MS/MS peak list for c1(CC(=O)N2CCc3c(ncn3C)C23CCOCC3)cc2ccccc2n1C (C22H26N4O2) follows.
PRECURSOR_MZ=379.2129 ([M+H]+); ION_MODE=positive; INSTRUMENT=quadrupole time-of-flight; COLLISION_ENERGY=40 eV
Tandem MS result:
strong (>30%): 204.114 234.125
medium (5-30%): 148.100 161.108 216.114
weak (<5%): 133.077 144.082 147.093 160.100 172.076 173.108 349.203
